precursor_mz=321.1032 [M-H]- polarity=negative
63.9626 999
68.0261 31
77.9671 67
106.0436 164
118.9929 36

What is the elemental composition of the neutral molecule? C14H18N4O3S
Can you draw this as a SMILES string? COc1cccc(CS(=O)(=O)NC2CCCn3ncnc32)c1
Which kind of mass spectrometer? Bruker timsTOF Pro 2
CE: 60 eV
CCS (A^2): 172.3
